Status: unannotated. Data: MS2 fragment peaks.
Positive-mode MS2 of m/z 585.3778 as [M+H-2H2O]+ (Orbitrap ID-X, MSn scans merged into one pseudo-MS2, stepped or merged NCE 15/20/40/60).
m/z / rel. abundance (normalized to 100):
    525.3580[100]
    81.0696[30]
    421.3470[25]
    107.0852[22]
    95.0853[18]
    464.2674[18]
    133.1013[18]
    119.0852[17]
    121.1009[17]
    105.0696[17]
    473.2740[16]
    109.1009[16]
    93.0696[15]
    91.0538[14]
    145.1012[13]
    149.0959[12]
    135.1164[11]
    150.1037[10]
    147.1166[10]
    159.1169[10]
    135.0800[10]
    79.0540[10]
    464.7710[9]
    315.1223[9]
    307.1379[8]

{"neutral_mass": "620.3924", "precursor_ion": "C35H53O7+", "fragments": "525.3580 C33H49O5+, 421.3470 C30H45O+, 133.1013 C10H13+, 121.1009 C9H13+, 119.0852 C9H11+, 107.0852 C8H11+, 95.0853 C7H11+, 81.0696 C6H9+", "neutral_losses": "C2H4O2 (acetic acid) to 525.3580", "formula": "C35H56O9", "rdbe": "8", "class": "Triterpenoids", "np_class": "Terpenoids / Triterpenoids", "groups": "carboxylic acid, ester, alcohol, steroid-type tetracycle", "smiles": "OC(CCC(C)(O)C1(O)CCC2(C)C1C(OC(C)=O)CC1C3(C)CCC(OC(=O)CC(=O)O)C(C)(C)C3CCC12C)C(=C)C", "reported_from": "Betula pendula"}
